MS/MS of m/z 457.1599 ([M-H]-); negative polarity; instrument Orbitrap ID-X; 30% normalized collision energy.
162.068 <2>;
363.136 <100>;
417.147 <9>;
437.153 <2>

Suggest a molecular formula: C22H21F3N6O2. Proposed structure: C=CC(=O)Nc1cc(C)ccc1Nc1nc(Nc2cc(OC)ncc2C)ncc1C(F)(F)F.
